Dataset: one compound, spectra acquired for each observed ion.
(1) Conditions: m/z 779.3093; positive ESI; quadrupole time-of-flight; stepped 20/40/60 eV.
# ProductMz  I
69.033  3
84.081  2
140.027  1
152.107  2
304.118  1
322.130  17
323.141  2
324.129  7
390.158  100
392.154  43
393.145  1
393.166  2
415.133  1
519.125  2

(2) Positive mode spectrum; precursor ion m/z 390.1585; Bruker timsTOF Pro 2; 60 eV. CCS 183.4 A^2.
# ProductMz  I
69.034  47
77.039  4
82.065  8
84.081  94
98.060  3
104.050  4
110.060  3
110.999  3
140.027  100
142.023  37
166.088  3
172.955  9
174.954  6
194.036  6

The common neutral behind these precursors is 389.1510 from 779.3093 as [2M+H]+; 389.1512 from 390.1585 as [M+H]+.
- What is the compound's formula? C20H24ClN3O3
- Main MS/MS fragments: from the [2M+H]+ precursor, 390.158 C20H25ClN3O3+
- What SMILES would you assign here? O=C(NC1CCN(C(=O)C2CC2)CC1)C1CC(=O)N(c2cccc(Cl)c2)C1
